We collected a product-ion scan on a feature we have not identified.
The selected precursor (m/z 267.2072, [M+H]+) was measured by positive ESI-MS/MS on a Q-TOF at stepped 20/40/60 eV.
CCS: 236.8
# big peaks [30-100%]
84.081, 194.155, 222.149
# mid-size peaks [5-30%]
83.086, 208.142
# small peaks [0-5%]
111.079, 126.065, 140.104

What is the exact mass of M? 266.1994. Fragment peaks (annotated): 140.104 C8H14NO+, 111.079 C7H11O+, 84.081 C5H10N+, 83.086 C6H11+. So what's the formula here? C15H26N2O2. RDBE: 4. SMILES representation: C(=O)(NC1(C(=O)NCC)CCCC1)C1CCCCC1.
